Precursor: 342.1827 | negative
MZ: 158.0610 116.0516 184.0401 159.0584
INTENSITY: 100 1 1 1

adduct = [M-H]-
candidate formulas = C19H25N3O3 (+1.1 ppm), C16H26FN3O4 (-2.2 ppm), C17H30NO4P (-3.7 ppm); 38 CHNOPSFCl formulas within 10 ppm
formula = C19H25N3O3
precursor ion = C19H24N3O3-
smiles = c1cccc2cc(CC(=O)NCCCC(=O)N(CC)CC)[nH]c(=O)c12
instrument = Bruker timsTOF Pro 2
collision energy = 40 eV
ccs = 190.8
